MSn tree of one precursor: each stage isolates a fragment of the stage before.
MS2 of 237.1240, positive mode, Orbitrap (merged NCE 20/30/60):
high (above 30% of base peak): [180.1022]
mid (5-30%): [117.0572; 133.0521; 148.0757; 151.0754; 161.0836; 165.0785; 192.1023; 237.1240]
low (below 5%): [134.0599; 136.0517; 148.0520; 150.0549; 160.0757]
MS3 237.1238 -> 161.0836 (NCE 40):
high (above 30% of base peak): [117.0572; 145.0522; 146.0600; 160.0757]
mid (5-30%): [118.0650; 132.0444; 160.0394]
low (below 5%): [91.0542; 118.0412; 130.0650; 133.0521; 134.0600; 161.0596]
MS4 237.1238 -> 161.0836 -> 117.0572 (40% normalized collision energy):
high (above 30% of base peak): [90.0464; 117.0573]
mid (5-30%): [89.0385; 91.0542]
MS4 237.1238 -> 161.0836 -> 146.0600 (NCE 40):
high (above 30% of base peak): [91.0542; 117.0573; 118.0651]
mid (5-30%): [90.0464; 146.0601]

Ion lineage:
C12H17N2O3+ -(C2H6NO2)-> C10H11NO+ -(C2H4O)-> C8H7N+
C12H17N2O3+ -(C2H6NO2)-> C10H11NO+ -(CH3)-> C9H8NO+
Adduct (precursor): [M+H-H2O]+. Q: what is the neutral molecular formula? C12H18N2O4. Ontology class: Benzenoids > Benzene and substituted derivatives > Methoxybenzenes. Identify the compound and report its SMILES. COc1ccc(OC)c(C(O)CNC(=O)CN)c1. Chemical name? midodrine.
